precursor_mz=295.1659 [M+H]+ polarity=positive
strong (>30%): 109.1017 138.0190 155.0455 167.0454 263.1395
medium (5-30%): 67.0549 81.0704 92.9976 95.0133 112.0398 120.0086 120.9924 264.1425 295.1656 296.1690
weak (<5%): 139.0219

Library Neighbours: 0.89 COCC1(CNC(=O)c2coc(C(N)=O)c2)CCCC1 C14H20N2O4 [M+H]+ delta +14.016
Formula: C15H22N2O4
Fragments: 263.1395 C14H19N2O3+; 167.0454 C7H7N2O3+; 155.0455 C6H7N2O3+; 138.0190 C6H4NO3+; 120.9924 C6HO3+; 109.1017 C8H13+; 95.0133 C5H3O2+; 92.9976 C5HO2+
Smiles: COCC1(CNC(=O)c2cc(C(N)=O)co2)CCCCC1
Instrument: Bruker timsTOF Pro 2
Collision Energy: stepped 20/40/60 eV
Ccs: 173.4
